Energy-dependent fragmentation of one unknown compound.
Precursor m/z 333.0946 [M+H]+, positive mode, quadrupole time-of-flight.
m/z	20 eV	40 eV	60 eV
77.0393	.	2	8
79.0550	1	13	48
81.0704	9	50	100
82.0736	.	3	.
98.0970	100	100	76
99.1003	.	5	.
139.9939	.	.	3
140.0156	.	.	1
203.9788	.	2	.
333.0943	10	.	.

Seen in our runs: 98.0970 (C6H12N+) tops the low-energy scan, 81.0704 (C6H9+) tops the high-energy scan.
Can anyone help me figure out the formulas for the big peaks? 98.0970 C6H12N+; 81.0704 C6H9+; 79.0550 C6H7+. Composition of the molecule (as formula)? C13H20N2O4S2. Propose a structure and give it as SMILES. COC(=O)c1scc(C)c1S(=O)(=O)NC1(CN)CCCC1.
